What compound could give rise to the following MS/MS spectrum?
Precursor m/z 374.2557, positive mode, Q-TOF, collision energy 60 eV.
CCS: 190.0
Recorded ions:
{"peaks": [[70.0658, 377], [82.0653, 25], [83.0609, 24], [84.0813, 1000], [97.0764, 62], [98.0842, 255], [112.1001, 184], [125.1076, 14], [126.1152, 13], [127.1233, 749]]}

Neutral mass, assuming [M+H]+: 374.2557 - 1.0073 = 373.2484 Da.
formula_candidates=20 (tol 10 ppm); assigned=C20H31N5O2; error=+1.7 ppm; rdbe=8
Given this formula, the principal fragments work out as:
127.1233 C7H15N2+, loss of C13H17N3O2
112.1001 C6H12N2+, loss of C14H20N3O2
98.0842 C5H10N2+, loss of C15H22N3O2
84.0813 C5H10N+, loss of C15H22N4O2; tetrahydropyridinium (piperidine type)
70.0658 C4H8N+, loss of C16H24N4O2
Fragment-to-structure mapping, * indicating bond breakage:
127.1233 *C(C)N1CCN(C)CC1
98.0842 *N1CCN(C)CC1
Everything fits CC(C(=O)N1CCC(CNC(=O)c2ccccn2)CC1)N1CCN(C)CC1, a C20H31N5O2 molecule.
